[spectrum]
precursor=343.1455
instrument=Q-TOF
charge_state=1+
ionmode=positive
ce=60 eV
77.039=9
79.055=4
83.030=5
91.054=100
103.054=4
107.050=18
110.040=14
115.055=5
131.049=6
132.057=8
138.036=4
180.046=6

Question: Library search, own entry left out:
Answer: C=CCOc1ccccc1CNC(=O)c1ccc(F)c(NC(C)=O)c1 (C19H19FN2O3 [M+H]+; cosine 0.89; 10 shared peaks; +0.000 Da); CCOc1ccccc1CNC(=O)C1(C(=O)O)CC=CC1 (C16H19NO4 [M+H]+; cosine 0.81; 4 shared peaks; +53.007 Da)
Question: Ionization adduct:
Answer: [M+H]+
Question: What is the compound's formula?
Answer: C19H19FN2O3
Question: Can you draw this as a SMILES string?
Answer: C=CCOc1ccccc1CNC(=O)c1cc(NC(C)=O)ccc1F
